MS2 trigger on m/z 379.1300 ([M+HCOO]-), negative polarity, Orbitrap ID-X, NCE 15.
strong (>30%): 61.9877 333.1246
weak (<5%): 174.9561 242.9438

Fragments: 333.1246 C20H17N2O3-
Neutral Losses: CH2O2 (formic acid from the adduct) to 333.1246
Formula: C20H18N2O3
Smiles: c1cc(NC(=O)c2ccco2)ccc1C(=O)Nc1cc(C)cc(C)c1
Name: N-{4-[(3,5-dimethylanilino)carbonyl]phenyl}-2-furamide
